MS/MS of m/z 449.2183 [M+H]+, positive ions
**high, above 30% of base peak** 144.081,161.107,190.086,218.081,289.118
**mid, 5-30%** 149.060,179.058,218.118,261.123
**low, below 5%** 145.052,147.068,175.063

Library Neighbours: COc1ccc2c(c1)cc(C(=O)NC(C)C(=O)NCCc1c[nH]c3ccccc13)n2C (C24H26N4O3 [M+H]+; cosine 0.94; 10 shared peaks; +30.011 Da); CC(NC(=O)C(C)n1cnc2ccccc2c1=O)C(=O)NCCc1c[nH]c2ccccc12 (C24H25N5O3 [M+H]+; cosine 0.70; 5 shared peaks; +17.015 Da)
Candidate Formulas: C25H28N4O4 (-0.1 ppm), C23H30F2N4OS (+0.4 ppm), C13H31F3N10S2 (-3.7 ppm), C19H39Cl2FN2O2S (+3.8 ppm), C24H33ClN2O4 (-4.2 ppm); 82 CHNOPSFCl formulas within 5 ppm
Formula: C25H28N4O4
Precursor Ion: C25H29N4O4+
Smiles: COc1ccc(OC)c2c1cc(C(=O)NC(C)C(=O)NCCc1c[nH]c3ccccc13)n2C
Instrument: Orbitrap ID-X
Collision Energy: merged NCE 15/20/60
